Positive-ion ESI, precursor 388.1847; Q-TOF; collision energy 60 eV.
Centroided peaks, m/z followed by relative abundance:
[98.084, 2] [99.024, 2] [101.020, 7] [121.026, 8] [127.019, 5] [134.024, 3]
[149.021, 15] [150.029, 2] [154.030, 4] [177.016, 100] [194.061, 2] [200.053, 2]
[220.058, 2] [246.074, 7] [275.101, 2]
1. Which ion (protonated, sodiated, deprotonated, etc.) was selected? [M+H]+
2. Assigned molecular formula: C18H24F3N3O3
3. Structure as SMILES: C(=O)(CN1CCN(C(=O)c2cc(C)oc2C(F)(F)F)CC1)N1CCCCC1
